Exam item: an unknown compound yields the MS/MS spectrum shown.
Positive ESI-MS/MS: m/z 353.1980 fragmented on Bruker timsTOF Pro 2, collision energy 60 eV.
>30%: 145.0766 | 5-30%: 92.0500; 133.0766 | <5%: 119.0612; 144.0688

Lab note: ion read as [M+H]+, so M = 353.1980 - 1.0073 = 352.1907 Da.
Taking C20H24N4O2 from the 40 candidates at 10 ppm (+2.3 ppm error, RDBE 11).
Which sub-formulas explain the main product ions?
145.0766 C9H9N2+, loss of C11H16N2O2
133.0766 C8H9N2+, loss of C12H16N2O2
92.0500 C6H6N+, loss of C14H19N3O2
Putative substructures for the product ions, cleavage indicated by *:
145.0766 *Cc1cnc2ccc(C)cn12
133.0766 *c1cnc2ccc(C)cn12
Conclusion: 3-{[(2S,4R)-4-methoxy-1-({6-methylimidazo[1,2-a]pyridin-3-yl}methyl)pyrrolidin-2-yl]methoxy}pyridine, C20H24N4O2, COC1CC(COc2cccnc2)N(Cc2cnc3ccc(C)cn23)C1.
